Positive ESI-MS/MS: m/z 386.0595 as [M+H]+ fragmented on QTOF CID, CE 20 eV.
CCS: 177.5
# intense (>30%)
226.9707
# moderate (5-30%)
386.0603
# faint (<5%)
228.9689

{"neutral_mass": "385.0525", "formula": "C16H20BrNO5", "fragments": "226.9707 C9H8BrO2+", "rdbe": "7", "smiles": "O=C(O)CC1(NCc2cc3c(cc2Br)OCCO3)CCOCC1", "name": "2-(4-{[(7-bromo-2,3-dihydro-1,4-benzodioxin-6-yl)methyl]amino}oxan-4-yl)acetic acid"}
